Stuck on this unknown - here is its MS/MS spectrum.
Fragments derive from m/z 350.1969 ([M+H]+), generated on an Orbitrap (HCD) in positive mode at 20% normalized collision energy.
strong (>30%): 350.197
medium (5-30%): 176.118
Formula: C20H23N5O. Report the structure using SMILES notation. CN(C)c1ncc2c(n1)CCC(NC(=O)Cn1ccc3ccccc31)C2.
